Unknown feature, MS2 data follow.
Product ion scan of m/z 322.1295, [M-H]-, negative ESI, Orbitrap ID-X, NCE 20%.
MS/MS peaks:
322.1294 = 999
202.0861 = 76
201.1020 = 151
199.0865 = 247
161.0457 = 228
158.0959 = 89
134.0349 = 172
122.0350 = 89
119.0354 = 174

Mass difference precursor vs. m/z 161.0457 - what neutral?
C10H11NO
Formula:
C17H17N5O2
Structure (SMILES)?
c1cc(CNC(=O)Cc2nnc(-c3cnccn3)o2)cc(C)c1C
Best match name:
N-[(3,4-DIMETHYLPHENYL)METHYL]-2-[5-(PYRAZIN-2-YL)-1,3,4-OXADIAZOL-2-YL]ACETAMIDE
